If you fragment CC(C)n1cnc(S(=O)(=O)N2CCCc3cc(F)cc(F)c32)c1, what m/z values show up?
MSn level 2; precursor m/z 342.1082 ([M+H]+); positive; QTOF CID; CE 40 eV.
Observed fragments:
169.0704 : 999, 168.0625 : 342
Ion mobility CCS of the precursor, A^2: 175.8
